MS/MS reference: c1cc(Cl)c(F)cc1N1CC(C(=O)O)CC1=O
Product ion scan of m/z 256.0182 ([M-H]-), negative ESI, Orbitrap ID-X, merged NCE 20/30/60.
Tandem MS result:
ProductMz,INTENSITY,assignment
55.019,7.3,C3H3O-
67.019,6.4,C4H3O-
99.008,100.0,C4H3O3-
144.002,40.4,C6H4ClFN-
169.981,6.3,
212.028,73.7,C10H8ClFNO-
226.007,13.3,C10H6ClFNO2-
256.018,36.4,C11H8ClFNO3-
